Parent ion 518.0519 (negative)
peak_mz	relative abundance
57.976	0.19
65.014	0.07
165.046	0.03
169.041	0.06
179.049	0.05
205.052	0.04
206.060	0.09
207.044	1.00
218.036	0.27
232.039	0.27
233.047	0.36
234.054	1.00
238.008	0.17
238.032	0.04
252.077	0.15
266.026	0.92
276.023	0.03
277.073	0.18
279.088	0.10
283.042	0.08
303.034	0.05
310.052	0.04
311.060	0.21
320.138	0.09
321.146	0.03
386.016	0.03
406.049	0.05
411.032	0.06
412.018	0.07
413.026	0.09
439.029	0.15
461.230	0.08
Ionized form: [M-H]-
MONOISOTOPIC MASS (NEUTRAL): 519.0590
Possible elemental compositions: C25H18ClN5O2S2 (+0.3 ppm), C23H17ClF6NO2P (+0.4 ppm), C14H12ClF6N9O4 (-2.5 ppm), C21H18Cl2F3N3O5 (+3.1 ppm); 287 CHNOPSFCl formulas within 5 ppm
Top-ranked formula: C25H18ClN5O2S2
Formula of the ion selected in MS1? C25H17ClN5O2S2-
Annotate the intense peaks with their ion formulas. 311.060 C15H11N4O2S-, 252.077 C14H10N3O2-, 218.036 C13H4N3O-
Any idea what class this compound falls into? Pyridines and derivatives / Phenylpyridines
Structural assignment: N#Cc1c(N)nc(SCc2csc(-c3ccc(Cl)cc3)n2)c(C#N)c1-c1ccc(OCCO)cc1
Exam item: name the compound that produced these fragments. Capadenoson
Instrument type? Orbitrap ID-X
Energy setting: NCE 60
